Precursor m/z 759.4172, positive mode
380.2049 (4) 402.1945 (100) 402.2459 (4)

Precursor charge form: [2M+H]+
Empirical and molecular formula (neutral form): C18H29N5O2S
MS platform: Bruker timsTOF Pro 2
Energy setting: 20 eV
Collision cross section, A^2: 271.5
